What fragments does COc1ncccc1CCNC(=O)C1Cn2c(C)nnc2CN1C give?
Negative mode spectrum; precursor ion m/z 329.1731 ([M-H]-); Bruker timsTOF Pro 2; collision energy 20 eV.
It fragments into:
large (30-100%) | 123.0675; 297.1478; 329.1730
medium (5-30%) | 95.0490; 119.0616; 151.0993; 177.0782; 202.0973
small (0-5%) | 107.0374; 117.0479; 151.0957; 177.0732
Ion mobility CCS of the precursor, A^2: 180.7
